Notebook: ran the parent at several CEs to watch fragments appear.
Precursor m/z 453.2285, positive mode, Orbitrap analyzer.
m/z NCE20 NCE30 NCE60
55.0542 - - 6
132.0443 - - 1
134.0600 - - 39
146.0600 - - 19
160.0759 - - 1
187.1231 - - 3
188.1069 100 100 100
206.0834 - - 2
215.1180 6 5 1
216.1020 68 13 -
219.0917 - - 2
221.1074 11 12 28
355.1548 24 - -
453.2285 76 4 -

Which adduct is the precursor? [M+H]+. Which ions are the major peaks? 355.1548 C22H19N4O+, 221.1074 C15H13N2+, 216.1020 C13H14NO2+, 188.1069 C12H14NO+, 146.0600 C9H8NO+, 134.0600 C8H8NO+. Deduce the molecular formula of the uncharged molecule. C28H28N4O2. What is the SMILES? CC(C)C(C(=O)NC(Cc1ccccc1)c1nc2ccccc2[nH]1)N1Cc2ccccc2C1=O.
